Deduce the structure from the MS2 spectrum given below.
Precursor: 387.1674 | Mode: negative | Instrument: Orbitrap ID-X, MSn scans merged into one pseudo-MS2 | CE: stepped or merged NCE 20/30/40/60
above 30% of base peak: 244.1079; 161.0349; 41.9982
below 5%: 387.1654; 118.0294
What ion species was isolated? [M-H]-. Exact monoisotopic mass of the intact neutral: 388.1747. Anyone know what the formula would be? C19H24N4O5. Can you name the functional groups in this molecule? ester; urea; benzene ring; piperidine; pyrimidine. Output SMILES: CCOC(=O)C(C)NC(=O)N1CCC(n2c(=O)[nH]c3ccccc3c2=O)CC1.
